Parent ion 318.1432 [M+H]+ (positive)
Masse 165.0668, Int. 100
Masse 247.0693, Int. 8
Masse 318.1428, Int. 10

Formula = C14H18F3N3O2
Fragments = 247.0693 C10H10F3N2O2+; 165.0668 C8H9N2O2+
Groups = amide; tertiary amine; pyridine; piperazine; trifluoromethyl
Smiles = CC1(C)CN(CC(F)(F)F)CCN1C(=O)c1cccc(=O)[nH]1
Instrument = Bruker timsTOF Pro 2
Collision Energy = 20 eV
Ccs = 166.7
